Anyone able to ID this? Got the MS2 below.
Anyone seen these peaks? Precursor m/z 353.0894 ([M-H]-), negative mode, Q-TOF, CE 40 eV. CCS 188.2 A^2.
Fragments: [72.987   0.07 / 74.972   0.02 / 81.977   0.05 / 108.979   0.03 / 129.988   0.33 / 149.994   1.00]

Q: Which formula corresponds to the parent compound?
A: C15H16F2N4O2S
Q: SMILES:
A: COc1ccc(C(NC(=O)Nc2nnc(C(F)F)s2)C2CC2)cc1
Q: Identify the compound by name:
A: 1-[cyclopropyl(4-methoxyphenyl)methyl]-3-[5-(difluoromethyl)-1,3,4-thiadiazol-2-yl]urea
